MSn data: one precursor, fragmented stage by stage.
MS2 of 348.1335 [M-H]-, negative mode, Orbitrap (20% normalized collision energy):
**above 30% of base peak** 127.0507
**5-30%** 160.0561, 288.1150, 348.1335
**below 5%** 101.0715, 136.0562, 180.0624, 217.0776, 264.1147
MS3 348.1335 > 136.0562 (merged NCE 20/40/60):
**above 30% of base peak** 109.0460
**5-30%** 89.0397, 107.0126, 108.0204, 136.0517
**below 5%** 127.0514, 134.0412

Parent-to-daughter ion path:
C15H18F4N3O2- -(C7H11F3N2O2)-> C8H7FN-
{"formula": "C15H19F4N3O2", "smiles": "c1cc(F)cc(C)c1C(NCC(F)(F)F)C(=O)NCC(=O)NCC"}
